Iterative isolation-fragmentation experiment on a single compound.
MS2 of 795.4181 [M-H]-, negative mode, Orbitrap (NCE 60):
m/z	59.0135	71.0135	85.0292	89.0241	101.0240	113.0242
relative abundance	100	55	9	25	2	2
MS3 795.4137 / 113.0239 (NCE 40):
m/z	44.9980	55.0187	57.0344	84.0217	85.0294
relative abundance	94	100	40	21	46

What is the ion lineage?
C41H63O15-, minus C36H58O12 gives C5H5O3-
Formula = C41H64O15
Class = Terpene glycosides
Smiles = C1(OC(=O)C23CCC(C)(C)CC2C2=CCC4C5(C)CCC(OC6OCC(O)C(O)C6O)C(C)(C(=O)O)C5CCC4(C)C2(C)CC3O)OC(CO)C(O)C(O)C1O
Name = Dianchinenoside B
